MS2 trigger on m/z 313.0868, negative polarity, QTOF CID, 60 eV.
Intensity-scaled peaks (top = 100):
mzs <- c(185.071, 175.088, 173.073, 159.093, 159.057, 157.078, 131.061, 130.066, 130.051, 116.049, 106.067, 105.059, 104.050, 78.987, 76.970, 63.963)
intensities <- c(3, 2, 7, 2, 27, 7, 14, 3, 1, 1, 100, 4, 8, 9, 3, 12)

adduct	[M-H]-
formula	C13H18N2O5S
precursor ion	C13H17N2O5S-
fragments	131.061 C8H7N2-, 106.067 C7H8N-, 63.963 O2S-
smiles	COC(=O)C(C)NC(=O)c1cc(C)ccc1NS(C)(=O)=O
